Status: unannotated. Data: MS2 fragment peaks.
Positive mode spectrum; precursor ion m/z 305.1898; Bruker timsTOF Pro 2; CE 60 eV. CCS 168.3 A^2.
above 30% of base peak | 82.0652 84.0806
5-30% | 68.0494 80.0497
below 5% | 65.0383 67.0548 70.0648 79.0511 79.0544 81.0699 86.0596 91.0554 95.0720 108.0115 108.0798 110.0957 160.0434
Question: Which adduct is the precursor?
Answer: [M+H]+
Question: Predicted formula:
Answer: C14H28N2O3S
Question: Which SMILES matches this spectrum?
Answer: CC1(C)CC(NCC2CCN(S(C)(=O)=O)C2)C(C)(C)O1
